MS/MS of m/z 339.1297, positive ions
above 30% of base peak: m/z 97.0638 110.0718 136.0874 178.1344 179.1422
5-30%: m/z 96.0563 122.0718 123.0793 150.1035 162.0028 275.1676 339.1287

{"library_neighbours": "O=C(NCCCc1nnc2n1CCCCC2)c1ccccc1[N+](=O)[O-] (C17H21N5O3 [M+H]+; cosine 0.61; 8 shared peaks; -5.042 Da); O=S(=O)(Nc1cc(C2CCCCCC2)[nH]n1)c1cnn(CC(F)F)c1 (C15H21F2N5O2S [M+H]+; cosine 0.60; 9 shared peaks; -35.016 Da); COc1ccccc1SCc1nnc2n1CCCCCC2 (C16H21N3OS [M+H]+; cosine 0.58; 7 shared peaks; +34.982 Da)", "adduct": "[M+H]+", "formula": "C15H19FN4O2S", "smiles": "O=S(=O)(Nc1cc(C2CCCCCC2)[nH]n1)c1cncc(F)c1", "name": "N-(5-cycloheptyl-1H-pyrazol-3-yl)-5-fluoropyridine-3-sulfonamide", "instrument": "Bruker timsTOF Pro 2", "collision_energy": "40 eV", "ccs": "184.1"}
